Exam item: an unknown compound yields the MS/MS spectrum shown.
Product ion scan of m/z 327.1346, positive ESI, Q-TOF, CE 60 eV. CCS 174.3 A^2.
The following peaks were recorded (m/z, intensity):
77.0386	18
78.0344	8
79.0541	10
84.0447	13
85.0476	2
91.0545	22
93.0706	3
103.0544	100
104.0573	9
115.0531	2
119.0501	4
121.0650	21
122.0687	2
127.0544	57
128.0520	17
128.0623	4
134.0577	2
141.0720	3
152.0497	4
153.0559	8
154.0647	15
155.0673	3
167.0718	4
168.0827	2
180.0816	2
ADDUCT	[M+H]+
FORMULA	C18H18N2O4
SMILES	CC1CN(C(=O)c2ccc(C(=O)O)nc2)C(c2ccccc2)CO1
